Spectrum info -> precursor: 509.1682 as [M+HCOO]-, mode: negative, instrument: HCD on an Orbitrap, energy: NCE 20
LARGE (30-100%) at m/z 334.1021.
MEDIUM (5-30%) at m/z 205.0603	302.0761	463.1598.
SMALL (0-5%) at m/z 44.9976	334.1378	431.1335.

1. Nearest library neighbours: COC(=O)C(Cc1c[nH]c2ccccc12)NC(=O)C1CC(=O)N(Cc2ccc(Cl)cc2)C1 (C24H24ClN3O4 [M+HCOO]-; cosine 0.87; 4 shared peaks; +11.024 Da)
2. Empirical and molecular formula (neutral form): C24H24N4O6
3. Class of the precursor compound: Organic acids and derivatives > Carboxylic acids and derivatives
4. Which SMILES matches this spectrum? COC(=O)C(Cc1c[nH]c2ccccc12)NC(=O)Cn1cnc2cc(OC)c(OC)cc2c1=O
